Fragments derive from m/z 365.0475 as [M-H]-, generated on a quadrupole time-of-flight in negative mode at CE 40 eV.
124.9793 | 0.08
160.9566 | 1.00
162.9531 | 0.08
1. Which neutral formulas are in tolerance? C17H16Cl2N2O3 (+2.7 ppm), C9H10F3N8O3P (-4.9 ppm), C13H6N10O4 (-7.0 ppm); 166 CHNOPSFCl formulas within 10 ppm
2. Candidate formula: C17H16Cl2N2O3
3. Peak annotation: 160.9566 C6H3Cl2O-; 124.9793 C6H2ClO-
4. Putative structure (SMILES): O=C(O)c1cccnc1CN1CCC(Oc2ccc(Cl)c(Cl)c2)C1
5. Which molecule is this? 2-{[3-(3,4-dichlorophenoxy)pyrrolidin-1-yl]methyl}pyridine-3-carboxylic acid
